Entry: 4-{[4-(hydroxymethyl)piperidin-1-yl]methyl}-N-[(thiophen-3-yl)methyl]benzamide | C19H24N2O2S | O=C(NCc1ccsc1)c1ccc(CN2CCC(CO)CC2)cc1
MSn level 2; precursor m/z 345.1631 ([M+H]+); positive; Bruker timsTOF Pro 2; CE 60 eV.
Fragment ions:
212.053;0.02 [C13H10NS+] / 185.041;0.03 / 184.034;0.03 / 173.042;0.08 / 172.034;0.03 / 171.028;0.03 / 154.077;0.02 / 153.070;0.02 [C12H9+] / 141.071;0.02 [C11H9+] / 128.062;0.02 [C10H8+] / 118.042;0.22 [C8H6O+] / 112.022;0.21 [C5H6NS+] / 106.066;0.03 [C7H8N+] / 97.011;0.21 [C5H5S+] / 96.081;0.04 [C6H10N+] / 91.054;1.00 [C7H7+] / 90.047;0.33 [C7H6+] / 89.039;0.08 [C7H5+] / 85.011;0.31 [C4H5S+] / 65.039;0.02 [C5H5+]
Ion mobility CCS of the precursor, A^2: 196.3
